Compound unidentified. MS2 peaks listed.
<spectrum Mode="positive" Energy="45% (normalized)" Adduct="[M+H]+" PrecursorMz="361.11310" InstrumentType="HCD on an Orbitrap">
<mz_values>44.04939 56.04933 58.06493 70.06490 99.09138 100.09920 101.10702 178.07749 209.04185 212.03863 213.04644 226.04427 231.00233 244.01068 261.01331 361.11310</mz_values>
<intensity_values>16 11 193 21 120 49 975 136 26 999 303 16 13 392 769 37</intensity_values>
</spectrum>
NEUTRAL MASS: 360.1063
PRECURSOR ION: C19H22ClN2OS+
FRAGMENTS: 261.01331 C14H10ClOS+; 212.03863 C14H9Cl+; 101.10702 C5H13N2+
FORMULA: C19H21ClN2OS
RDBE: 10
GROUPS: tertiary amine; benzene ring; piperazine; aryl chloride
SMILES: CN1CCN(C2Cc3ccccc3[S+]([O-])c3ccc(Cl)cc32)CC1
